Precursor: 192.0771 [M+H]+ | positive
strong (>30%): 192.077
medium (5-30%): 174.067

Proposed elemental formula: C9H9N3O2
Which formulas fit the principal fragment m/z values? 174.067 C9H8N3O+
Neutral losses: H2O (water) to 174.067
Canonical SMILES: Cc1cc(C)n2ncc(C(=O)O)c2n1
Instrument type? Orbitrap ID-X
Energy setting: NCE 20
